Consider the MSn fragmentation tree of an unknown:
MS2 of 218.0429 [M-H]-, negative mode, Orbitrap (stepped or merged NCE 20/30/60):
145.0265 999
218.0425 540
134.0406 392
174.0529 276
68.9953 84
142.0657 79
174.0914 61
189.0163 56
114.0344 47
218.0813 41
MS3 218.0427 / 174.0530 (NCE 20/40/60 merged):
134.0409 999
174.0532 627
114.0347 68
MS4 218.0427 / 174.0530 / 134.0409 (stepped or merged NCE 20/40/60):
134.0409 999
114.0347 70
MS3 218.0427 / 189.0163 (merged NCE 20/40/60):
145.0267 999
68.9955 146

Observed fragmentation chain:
C9H7F3NO2-, minus CO2 gives C8H7F3N-, minus F2H2 gives C8H5FN-
C9H7F3NO2-, minus CH3N gives C8H4F3O2-
Q: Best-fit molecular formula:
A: C9H8F3NO2
Q: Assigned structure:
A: O=C(O)CNc1ccccc1C(F)(F)F
